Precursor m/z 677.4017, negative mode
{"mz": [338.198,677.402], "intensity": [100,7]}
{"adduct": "[2M-H]-", "formula": "C18H29NO5", "instrument": "Bruker timsTOF Pro 2", "collision_energy": "20 eV", "ccs": "278.6"}
